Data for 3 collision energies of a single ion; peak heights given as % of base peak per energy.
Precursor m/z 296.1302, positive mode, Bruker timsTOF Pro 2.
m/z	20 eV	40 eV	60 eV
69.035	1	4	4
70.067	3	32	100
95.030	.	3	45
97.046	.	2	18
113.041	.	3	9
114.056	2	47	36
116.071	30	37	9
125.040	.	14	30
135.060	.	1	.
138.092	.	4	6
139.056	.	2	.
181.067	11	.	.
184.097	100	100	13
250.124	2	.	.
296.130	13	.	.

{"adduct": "[M+H]+", "fragments": "181.067 C10H10FO2+; 125.040 C7H6FO+; 116.071 C5H10NO2+; 114.056 C5H8NO2+; 97.046 C6H6F+; 95.030 C6H4F+; 70.067 C4H8N+", "formula": "C15H18FNO4", "smiles": "O=C(O)C1CCCN1C(=O)CCCOc1cccc(F)c1"}
